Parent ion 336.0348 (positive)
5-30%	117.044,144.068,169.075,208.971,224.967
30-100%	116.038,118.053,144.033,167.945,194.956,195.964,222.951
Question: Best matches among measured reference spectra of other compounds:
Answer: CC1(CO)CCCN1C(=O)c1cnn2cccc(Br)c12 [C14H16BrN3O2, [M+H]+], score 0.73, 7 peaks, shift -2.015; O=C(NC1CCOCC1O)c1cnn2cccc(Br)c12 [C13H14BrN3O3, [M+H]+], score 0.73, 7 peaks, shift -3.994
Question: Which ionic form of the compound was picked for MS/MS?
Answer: [M+H]+
Question: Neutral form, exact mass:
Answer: 335.0269
Question: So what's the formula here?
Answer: C14H14BrN3O2
Question: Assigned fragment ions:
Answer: 222.951 C8H4BrN2O+; 195.964 C7H5BrN2+; 194.956 C7H4BrN2+; 144.033 C8H4N2O+; 118.053 C7H6N2+
Question: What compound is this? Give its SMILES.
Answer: O=C(c1c[nH]c2ncc(Br)cc12)N1CCOCC12CC2
Question: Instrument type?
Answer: Bruker timsTOF Pro 2
Question: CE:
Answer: 60 eV
Question: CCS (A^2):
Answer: 171.7
